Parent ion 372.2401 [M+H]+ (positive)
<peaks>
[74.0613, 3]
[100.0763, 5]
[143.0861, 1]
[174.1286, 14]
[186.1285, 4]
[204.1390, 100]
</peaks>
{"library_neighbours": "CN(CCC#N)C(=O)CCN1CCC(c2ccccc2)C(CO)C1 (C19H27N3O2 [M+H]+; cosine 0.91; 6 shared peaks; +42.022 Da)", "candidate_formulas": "C20H29N5O2 (+1.9 ppm), C14H34ClN5O4 (+7.8 ppm), C13H34N5O5P (+8.3 ppm), C18H28F3N5 (+8.5 ppm); 30 CHNOPSFCl formulas within 10 ppm", "formula": "C20H29N5O2", "precursor_ion": "C20H30N5O2+", "fragments": "204.1390 C13H18NO+; 186.1285 C13H16N+; 174.1286 C12H16N+; 100.0763 C5H10NO+", "rdbe": "9", "groups": "alcohol; tertiary amine; benzene ring; piperidine", "name": "[(3R,4R)-1-({1-[(oxan-4-yl)methyl]-1H-1,2,3,4-tetrazol-5-yl}methyl)-4-phenylpiperidin-3-yl]methanol", "smiles": "OCC1CN(Cc2nnnn2CC2CCOCC2)CCC1c1ccccc1", "instrument": "Bruker timsTOF Pro 2", "collision_energy": "40 eV", "ccs": "198.3"}
